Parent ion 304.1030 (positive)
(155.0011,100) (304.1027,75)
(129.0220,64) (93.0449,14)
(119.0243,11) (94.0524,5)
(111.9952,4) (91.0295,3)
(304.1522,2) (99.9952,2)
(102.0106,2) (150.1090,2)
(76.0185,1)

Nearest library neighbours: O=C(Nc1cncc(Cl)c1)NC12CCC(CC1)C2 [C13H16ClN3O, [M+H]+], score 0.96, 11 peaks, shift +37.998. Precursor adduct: [M+H]+. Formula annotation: C13H16ClF2N3O. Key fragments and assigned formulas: 155.0011 C6H4ClN2O+, 129.0220 C5H6ClN2+, 93.0449 C5H5N2+. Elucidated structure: N(C(=O)Nc1cncc(Cl)c1)C1(C)CCC(F)(F)CC1. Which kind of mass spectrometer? Bruker timsTOF Pro 2. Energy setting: stepped 20/40/60 eV. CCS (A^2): 175.8.
